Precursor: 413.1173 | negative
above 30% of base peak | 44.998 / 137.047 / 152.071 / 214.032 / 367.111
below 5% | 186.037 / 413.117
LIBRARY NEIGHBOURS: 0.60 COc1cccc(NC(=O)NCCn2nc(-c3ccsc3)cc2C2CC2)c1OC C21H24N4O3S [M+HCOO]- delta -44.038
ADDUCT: [M+HCOO]-
FORMULA: C20H20N2O3S
PRECURSOR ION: C21H21N2O5S-
FRAGMENTS: 367.111 C20H19N2O3S-, 214.032 C12H8NOS-, 186.037 C11H8NS-, 152.071 C8H10NO2-, 137.047 C7H7NO2-
SMILES: c1(OC)cc(NC(=O)NCc2ccccc2-c2ccsc2)cc(OC)c1
INSTRUMENT: Orbitrap ID-X
COLLISION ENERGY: NCE 15/20/60 merged
